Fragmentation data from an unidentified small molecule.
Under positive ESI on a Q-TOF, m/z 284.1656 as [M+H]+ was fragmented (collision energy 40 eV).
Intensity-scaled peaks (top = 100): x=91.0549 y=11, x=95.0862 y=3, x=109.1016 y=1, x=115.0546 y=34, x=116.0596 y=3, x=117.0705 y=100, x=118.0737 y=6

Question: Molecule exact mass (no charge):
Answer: 283.1572
Question: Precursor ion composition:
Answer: C18H22NO2+
Question: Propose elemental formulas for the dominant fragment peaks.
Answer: 117.0705 C9H9+; 115.0546 C9H7+; 91.0549 C7H7+
Question: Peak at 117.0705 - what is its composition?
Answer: C9H9+
Question: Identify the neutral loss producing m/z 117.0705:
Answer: C9H13NO2
Question: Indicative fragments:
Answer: 91.0549 = benzyl/tropylium
Question: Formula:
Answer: C18H21NO2
Question: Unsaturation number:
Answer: 9
Question: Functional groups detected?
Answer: imide, benzene ring
Question: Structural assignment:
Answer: O=C1CC2(CCCCC2)C(=O)N1CC=Cc1ccccc1
